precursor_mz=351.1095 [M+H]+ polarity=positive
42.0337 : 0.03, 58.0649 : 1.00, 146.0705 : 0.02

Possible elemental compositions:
C13H17F3N4O2S (-0.6 ppm), C13H23ClF3O3P (-0.9 ppm), C11H11F5N8 (-1.3 ppm), C19H10N8 (-1.8 ppm), C12H16F2N4O6 (-4.5 ppm); 47 CHNOPSFCl formulas within 5 ppm
What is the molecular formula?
C13H17F3N4O2S
For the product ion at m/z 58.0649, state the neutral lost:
C10H10F3N3O2S
Telltale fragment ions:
58.0649 = dimethyliminium
Functional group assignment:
amide; tertiary amine; piperazine; thiazole; trifluoromethyl
Proposed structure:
CN(C)CC(=O)N1CCN(C(=O)c2csc(C(F)(F)F)n2)CC1
Which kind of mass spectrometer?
Orbitrap ID-X
Which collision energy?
NCE 60
